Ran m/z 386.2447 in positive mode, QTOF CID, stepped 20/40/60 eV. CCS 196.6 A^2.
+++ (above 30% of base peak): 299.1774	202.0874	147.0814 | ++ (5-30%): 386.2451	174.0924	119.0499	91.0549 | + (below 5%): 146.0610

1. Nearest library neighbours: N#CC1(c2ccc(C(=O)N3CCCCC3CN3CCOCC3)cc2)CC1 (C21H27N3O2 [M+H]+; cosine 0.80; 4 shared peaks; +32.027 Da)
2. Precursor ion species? [M+H]+
3. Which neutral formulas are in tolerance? C22H31N3O3 (+2.3 ppm), C19H35ClF3NO (+3.9 ppm), C19H35N3O3S (-6.5 ppm), C16H36ClN3O5 (+8.0 ppm), C19H33ClFN5 (-8.9 ppm); 44 CHNOPSFCl formulas within 10 ppm
4. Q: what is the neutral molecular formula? C22H31N3O3
5. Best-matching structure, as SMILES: CCOc1ccc(-c2nc(CN3CCC(CN4CCOCC4)CC3)co2)cc1
